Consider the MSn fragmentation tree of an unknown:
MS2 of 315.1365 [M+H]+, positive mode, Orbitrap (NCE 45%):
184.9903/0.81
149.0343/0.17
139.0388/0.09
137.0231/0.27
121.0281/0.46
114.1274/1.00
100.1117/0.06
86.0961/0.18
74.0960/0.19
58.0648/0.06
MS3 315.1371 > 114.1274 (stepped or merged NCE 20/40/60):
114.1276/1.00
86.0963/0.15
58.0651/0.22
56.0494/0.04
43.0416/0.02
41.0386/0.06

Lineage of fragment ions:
C14H23N2O4S+ -(C7H7NO4S)-> C7H16N+
Molecular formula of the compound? C14H22N2O4S. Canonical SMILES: CCN(CC)C(C)CNS(=O)(=O)c1ccc2c(c1)OCO2.
